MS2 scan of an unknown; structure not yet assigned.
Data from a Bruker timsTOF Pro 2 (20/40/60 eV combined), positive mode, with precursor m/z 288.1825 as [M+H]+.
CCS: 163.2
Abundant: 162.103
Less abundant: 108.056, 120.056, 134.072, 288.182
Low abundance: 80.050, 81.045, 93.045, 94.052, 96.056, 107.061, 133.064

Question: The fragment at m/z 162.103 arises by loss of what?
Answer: C6H10N2O
Question: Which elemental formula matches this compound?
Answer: C15H21N5O
Question: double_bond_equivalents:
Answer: 8
Question: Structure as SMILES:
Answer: Cc1cc(CN(C)C2CCCN(c3cccnn3)C2)on1
